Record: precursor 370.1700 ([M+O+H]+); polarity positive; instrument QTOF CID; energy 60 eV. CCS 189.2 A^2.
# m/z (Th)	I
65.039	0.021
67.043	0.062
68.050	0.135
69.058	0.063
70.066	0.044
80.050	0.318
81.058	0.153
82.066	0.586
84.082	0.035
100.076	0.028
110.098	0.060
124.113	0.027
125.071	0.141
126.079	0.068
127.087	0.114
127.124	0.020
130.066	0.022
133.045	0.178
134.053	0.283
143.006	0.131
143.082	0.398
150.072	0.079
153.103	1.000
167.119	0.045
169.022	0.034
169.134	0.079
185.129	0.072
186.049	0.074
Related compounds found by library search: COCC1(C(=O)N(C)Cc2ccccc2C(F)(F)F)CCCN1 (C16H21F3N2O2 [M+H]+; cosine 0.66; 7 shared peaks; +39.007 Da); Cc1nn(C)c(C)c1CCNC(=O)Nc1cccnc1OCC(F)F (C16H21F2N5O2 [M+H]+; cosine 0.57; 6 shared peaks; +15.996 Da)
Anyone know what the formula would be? C18H25ClFN3O
MS2 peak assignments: 153.103 C8H13N2O+, 134.053 C9H7F+, 82.066 C5H8N+
What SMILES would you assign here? CC(C)N1CCC(CNC(=O)NC2CC2c2c(F)cccc2Cl)C1
